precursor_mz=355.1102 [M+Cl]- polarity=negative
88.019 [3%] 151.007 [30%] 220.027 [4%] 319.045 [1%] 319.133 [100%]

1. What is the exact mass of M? 320.1404
2. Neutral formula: C16H21ClN4O
3. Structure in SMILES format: CC(C)N1CCC(NC(=O)c2n[nH]c3ccc(Cl)cc23)CC1
4. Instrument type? Bruker timsTOF Pro 2
5. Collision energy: stepped 20/40/60 eV
6. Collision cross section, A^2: 264.0
